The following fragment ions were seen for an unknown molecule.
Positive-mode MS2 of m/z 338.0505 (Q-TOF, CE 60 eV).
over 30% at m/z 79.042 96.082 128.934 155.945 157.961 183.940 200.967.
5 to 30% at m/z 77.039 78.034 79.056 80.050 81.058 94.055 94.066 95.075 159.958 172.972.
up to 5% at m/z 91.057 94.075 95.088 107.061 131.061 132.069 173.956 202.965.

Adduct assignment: [M+H]+. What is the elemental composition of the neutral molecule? C14H16BrN3O2. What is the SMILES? Cc1noc(C)c1C(C)(C)NC(=O)c1ccncc1Br. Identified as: 3-bromo-N-[2-(3,5-dimethyl-1,2-oxazol-4-yl)propan-2-yl]pyridine-4-carboxamide.
